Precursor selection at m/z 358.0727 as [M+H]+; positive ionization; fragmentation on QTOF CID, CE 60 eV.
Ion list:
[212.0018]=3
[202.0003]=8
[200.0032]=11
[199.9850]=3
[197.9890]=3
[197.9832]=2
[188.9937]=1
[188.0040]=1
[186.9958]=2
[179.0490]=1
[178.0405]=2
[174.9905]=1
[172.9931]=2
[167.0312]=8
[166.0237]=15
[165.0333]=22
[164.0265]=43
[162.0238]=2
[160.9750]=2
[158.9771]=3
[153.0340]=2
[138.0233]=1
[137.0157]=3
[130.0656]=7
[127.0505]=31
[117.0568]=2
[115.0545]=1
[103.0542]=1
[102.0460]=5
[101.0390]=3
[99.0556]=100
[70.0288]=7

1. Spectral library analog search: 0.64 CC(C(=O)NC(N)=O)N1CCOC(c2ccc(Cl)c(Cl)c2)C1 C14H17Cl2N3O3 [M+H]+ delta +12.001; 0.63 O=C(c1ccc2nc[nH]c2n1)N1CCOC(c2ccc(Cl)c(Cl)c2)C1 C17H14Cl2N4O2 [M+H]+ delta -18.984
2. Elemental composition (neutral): C15H17Cl2N3O3
3. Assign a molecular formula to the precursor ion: C15H18Cl2N3O3+
4. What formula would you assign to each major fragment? 200.0032 C9H8Cl2N+, 164.0265 C9H7ClN+, 127.0505 C5H7N2O2+, 99.0556 C4H7N2O+, 70.0288 C3H4NO+
5. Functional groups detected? imide; tertiary amine; urea; benzene ring; morpholine; aryl chloride
6. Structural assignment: O=C1CNC(=O)N1CCN1CCOC(c2ccc(Cl)c(Cl)c2)C1
